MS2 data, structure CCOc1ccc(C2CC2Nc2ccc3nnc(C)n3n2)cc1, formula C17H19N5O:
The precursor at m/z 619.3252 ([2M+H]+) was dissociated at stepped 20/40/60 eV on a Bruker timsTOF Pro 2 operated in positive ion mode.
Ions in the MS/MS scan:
{"mz": [133.0658, 161.0951, 310.1667],
 "rel_int": [9, 8, 100]}
